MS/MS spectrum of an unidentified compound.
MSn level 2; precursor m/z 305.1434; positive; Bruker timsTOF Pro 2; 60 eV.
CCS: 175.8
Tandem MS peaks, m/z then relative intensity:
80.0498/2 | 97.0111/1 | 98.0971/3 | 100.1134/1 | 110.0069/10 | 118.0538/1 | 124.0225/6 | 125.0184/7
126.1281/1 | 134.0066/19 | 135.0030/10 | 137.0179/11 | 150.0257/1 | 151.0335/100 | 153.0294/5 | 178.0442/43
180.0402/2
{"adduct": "[M+H]+", "precursor_ion": "C15H21N4OS+", "fragments": "178.0442 C8H8N3S+; 137.0179 C6H5N2S+; 135.0030 C6H3N2S+", "formula": "C15H20N4OS", "smiles": "CC(Nc1ncnc2ccsc12)C(=O)N1CCCCC1C"}
